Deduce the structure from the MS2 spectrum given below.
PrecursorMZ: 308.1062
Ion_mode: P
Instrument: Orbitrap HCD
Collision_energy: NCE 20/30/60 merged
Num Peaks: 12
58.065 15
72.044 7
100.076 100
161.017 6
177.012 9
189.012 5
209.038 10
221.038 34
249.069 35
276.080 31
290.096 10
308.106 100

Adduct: [M+H]+
Neutral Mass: 307.0991
Precursor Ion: C14H18N3O3S+
Fragments: 276.080 C13H14N3O2S+; 249.069 C12H13N2O2S+; 221.038 C10H9N2O2S+; 100.076 C5H10NO+; 58.065 C3H8N+
Neutral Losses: CH4O (methanol) to 276.080
Formula: C14H17N3O3S
Rdbe: 8
Groups: ester; amide; methoxy; pyridine; thiophene
Smiles: COC(=O)c1cnc(NCCCNC(C)=O)c2ccsc12
